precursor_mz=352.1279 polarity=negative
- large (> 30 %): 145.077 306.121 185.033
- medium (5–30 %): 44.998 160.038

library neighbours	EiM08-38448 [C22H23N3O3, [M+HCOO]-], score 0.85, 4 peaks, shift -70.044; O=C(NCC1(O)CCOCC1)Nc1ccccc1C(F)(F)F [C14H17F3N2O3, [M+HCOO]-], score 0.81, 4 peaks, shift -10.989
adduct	[M+HCOO]-
neutral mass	307.1296
candidate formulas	C16H16F3N3 (+0.2 ppm), C10H18FN5O5 (+1.6 ppm), C11H14FN9O (-2.7 ppm), C13H18ClN7 (-5.0 ppm); 11 CHNOPSFCl formulas within 5 ppm
formula	C16H16F3N3
fragments	306.121 C16H15F3N3-, 185.033 C8H4F3N2-, 145.077 C9H9N2-
rdbe	9
groups	aniline nitrogen, guanidine, benzene ring, trifluoromethyl
smiles	Cc1cc(C)cc(NC(N)=Nc2ccccc2C(F)(F)F)c1
name	1A-116
instrument	Orbitrap ID-X
collision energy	NCE 20%
